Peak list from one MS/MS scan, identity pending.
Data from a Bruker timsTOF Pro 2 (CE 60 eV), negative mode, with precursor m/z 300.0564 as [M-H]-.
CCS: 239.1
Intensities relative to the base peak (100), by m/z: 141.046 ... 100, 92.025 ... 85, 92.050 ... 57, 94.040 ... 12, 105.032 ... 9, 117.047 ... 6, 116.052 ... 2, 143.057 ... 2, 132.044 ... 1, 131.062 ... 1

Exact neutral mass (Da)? 301.0633
Exercise: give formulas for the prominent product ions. 141.046 C9H5N2-; 94.040 C4H4N3-; 92.025 C4H2N3-
Composition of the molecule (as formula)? C13H11N5O2S
Groups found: aniline nitrogen, sulfonamide, benzene ring, pyrazole, pyrimidine
Molecular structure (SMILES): O=S(=O)(Nc1ncccn1)c1cnn(-c2ccccc2)c1
